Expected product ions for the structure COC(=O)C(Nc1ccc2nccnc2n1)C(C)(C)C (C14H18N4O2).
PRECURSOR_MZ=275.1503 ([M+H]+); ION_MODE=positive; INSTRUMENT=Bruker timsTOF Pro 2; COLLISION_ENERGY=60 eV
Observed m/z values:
> 185.083 0.13,
> 182.072 0.03 [C11H8N3+],
> 158.072 0.06,
> 147.067 0.68 [C7H7N4+],
> 146.071 0.09,
> 145.064 0.02,
> 130.041 1.00 [C7H4N3+],
> 120.056 0.03,
> 105.045 0.03,
> 103.030 0.23,
> 79.030 0.10
Ion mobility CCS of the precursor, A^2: 162.5
